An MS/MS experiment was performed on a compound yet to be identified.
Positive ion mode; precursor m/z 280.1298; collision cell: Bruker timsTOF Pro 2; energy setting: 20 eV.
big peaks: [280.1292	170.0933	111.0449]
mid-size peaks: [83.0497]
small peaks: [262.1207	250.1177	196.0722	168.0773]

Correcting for [M+H]+, the parent compound comes out at 280.1298 - 1.0073 = 279.1225 Da.
The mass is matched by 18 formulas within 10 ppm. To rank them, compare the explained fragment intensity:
C13H17N3O4 +2.2 ppm, 100%
C11H19F2N3OS +3.0 ppm, 100%
C11H22NO5P -3.7 ppm, 100%
Fragment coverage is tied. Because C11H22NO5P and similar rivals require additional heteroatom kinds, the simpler C13H17N3O4 is chosen (+2.2 ppm; RDBE 7).
Identify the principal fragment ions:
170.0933 C7H12N3O2+, loss of C6H6O2
111.0449 C6H7O2+, loss of C7H11N3O2
83.0497 C5H7O+, loss of C8H11N3O3
The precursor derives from 5-{1-[(1R,5S,6R)-3-oxabicyclo[3.1.0]hexane-6-carbonyl]piperidin-4-yl}-2,3-dihydro-1,3,4-oxadiazol-2-one (C13H17N3O4), SMILES O=C(C1C2COCC21)N1CCC(c2n[nH]c(=O)o2)CC1.
Record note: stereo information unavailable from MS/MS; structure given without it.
